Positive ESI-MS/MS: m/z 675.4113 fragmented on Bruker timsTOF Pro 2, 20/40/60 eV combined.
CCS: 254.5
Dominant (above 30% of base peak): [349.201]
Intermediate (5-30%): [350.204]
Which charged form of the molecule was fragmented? [2M+Na]+. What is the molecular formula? C19H26N4O. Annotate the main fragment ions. 349.201 C19H26N4NaO+.
